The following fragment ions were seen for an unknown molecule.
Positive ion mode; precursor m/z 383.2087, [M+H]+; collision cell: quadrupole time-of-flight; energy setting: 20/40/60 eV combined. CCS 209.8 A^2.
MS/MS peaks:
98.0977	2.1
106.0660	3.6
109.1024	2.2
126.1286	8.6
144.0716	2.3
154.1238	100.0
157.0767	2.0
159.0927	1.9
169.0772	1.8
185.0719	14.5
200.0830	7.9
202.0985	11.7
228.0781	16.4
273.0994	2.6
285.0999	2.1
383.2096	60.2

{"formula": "C21H26N4O3", "smiles": "Cc1cc(Oc2ncccn2)ccc1NC(=O)C(=O)N1CC(C)CCCC1C"}
